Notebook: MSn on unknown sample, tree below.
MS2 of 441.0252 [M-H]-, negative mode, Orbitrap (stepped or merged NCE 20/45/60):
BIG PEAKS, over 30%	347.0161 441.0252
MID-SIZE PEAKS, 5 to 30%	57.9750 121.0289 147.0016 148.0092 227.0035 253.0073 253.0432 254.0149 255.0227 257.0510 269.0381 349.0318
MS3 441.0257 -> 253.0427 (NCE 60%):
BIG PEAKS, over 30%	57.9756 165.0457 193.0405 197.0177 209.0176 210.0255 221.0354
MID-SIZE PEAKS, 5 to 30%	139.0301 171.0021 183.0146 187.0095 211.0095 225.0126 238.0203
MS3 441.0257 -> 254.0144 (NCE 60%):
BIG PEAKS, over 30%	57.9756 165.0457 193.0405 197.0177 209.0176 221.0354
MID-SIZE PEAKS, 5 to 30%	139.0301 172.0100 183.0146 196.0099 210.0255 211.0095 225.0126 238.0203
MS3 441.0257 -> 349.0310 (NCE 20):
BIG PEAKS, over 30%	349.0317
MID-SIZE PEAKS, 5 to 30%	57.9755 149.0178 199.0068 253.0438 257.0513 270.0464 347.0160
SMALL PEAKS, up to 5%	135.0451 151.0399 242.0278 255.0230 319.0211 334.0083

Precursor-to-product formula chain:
C17H17N2O6S3- -(C2H4O2S)-> C15H13N2O4S2-
Formula: C17H18N2O6S3
Name: N-[2-(ETHANESULFONYL)-1,3-BENZOTHIAZOL-6-YL]-2,5-DIMETHOXYBENZENE-1-SULFONAMIDE
Smiles: CCS(=O)(=O)c1nc2ccc(NS(=O)(=O)c3cc(OC)ccc3OC)cc2s1
